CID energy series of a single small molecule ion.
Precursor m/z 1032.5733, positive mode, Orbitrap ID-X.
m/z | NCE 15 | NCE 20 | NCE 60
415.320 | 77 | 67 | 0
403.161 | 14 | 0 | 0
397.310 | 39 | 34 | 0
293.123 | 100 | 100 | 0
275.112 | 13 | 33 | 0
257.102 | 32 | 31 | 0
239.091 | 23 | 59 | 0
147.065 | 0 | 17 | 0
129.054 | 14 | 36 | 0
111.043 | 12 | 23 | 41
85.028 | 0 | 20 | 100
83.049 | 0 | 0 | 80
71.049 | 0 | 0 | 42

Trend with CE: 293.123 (C12H21O8+) dominant early, 85.028 (C4H5O2+) dominant late.
adduct	[M+NH4]+
fragments	415.320 C27H43O3+, 397.310 C27H41O2+, 293.123 C12H21O8+, 275.112 C12H19O7+, 257.102 C12H17O6+, 147.065 C6H11O4+, 129.054 C6H9O3+, 111.043 C6H7O2+
formula	C51H82O20
class	Lipids and lipid-like molecules / Steroids and steroid derivatives
np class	Terpenoids; Steroids; Spirostane steroids
smiles	CC12CCC3C(CC=C4CC(OC5OC(CO)C(OC6OC(C)C(OC7OC(C)C(O)C(O)C7O)C(O)C6O)C(O)C5OC5OC(C)C(O)C(O)C5O)CCC43C)C1CC1OC3(CCC(C)CO3)C(C)C12
name	Formosanin C
